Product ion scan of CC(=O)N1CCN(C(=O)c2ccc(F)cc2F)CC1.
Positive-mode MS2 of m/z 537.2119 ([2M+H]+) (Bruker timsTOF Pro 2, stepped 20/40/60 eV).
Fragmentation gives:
> 30 %: [269.110 / 227.099 / 141.015]
≤ 5 %: [209.087 / 184.056]
CCS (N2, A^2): 234.9
